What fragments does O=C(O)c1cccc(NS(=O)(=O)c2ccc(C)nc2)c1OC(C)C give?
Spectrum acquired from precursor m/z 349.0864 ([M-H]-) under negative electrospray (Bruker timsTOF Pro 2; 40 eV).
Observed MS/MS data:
{"msms": [[92.0511, 23, "C6H6N-"], [156.0125, 100, "C6H6NO2S-"], [197.0723, 28], [198.0800, 11], [261.0349, 5, "C12H9N2O3S-"], [262.0425, 15, "C12H10N2O3S-"]]}
